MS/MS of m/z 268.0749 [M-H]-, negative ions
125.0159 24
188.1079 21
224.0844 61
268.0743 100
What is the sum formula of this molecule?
C13H16ClNO3
Give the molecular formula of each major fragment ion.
224.0844 C12H15ClNO-; 188.1079 C12H14NO-; 125.0159 C7H6Cl-
Which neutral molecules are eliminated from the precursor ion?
CO2 (carbon dioxide) to 224.0844
Functional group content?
carboxylic acid, amide, benzene ring, aryl chloride
Q: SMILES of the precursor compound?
Cc1c(Cl)cccc1C(=O)NC(C(=O)O)C(C)C
Instrument:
Bruker timsTOF Pro 2
Collision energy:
stepped 20/40/60 eV
CCS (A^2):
229.7
